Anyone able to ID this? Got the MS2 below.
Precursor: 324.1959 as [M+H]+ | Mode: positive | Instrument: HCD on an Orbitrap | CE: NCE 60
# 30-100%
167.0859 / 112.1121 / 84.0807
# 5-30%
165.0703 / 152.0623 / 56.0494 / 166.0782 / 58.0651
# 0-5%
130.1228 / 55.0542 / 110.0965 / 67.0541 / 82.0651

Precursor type [M+H]+; M(neutral) = 324.1959 - 1.0073 = 323.1886 Da.
Exam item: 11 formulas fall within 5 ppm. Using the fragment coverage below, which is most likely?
C12H27FN5O2P -0.1 ppm, 91%
C21H25NO2 +0.3 ppm, 100%
C11H23F2N7O2 +1.5 ppm, 91%
C13H29N3O4S +2.3 ppm, 45%
C18H26FNO3 -3.2 ppm, 45%
Most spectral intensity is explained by C21H25NO2; it sits at +0.3 ppm with RDBE 10.
Fragment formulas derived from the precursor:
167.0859 C13H11+, loss of C8H15NO2
165.0703 C13H9+, loss of C8H17NO2
112.1121 C7H14N+, loss of C14H12O2
84.0807 C5H10N+, loss of C16H16O2; tetrahydropyridinium (piperidine type)
56.0494 C3H6N+, loss of C18H20O2
Identified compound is piperidolate; C21H25NO2; CCN1CCCC(OC(=O)C(c2ccccc2)c2ccccc2)C1
State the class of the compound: Benzenoids > Benzene and substituted derivatives > Diphenylmethanes
